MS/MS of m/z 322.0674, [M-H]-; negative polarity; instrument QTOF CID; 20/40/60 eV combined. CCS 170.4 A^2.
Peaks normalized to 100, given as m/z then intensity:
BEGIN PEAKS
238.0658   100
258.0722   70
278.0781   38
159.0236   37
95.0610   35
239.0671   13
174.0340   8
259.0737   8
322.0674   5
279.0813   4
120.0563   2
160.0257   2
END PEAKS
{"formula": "C11H15F2N3O4S", "groups": "carboxylic acid; sulfonamide; piperidine; pyrazole", "smiles": "Cc1nn(C)cc1S(=O)(=O)N1CCC(F)(F)C(C(=O)O)C1"}
